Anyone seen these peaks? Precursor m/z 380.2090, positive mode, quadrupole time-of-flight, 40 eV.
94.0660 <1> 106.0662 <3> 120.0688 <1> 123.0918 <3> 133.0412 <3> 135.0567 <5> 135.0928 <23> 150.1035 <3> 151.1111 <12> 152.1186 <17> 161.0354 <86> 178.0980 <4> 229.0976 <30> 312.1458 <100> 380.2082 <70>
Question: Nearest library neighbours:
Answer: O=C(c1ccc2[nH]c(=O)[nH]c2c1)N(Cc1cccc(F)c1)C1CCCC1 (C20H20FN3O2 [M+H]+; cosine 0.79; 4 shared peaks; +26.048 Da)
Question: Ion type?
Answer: [M+H]+
Question: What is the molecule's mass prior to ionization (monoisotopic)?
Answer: 379.2008
Question: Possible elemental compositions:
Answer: C21H25N5O2 (+2.4 ppm), C20H30ClN3O2 (-2.5 ppm), C13H29N7O4S (+4.1 ppm); 43 CHNOPSFCl formulas within 10 ppm
Question: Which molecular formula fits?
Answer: C21H25N5O2
Question: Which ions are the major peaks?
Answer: 312.1458 C16H18N5O2+, 229.0976 C13H13N2O2+, 161.0354 C8H5N2O2+
Question: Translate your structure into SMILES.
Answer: CN(C)c1cc(CNC(=O)c2ccc3c(c2)[nH]c(=O)n3C2CCCC2)ccn1
Question: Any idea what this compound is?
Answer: 1-cyclopentyl-N-{[2-(dimethylamino)pyridin-4-yl]methyl}-2-oxo-2,3-dihydro-1H-1,3-benzodiazole-5-carboxamide
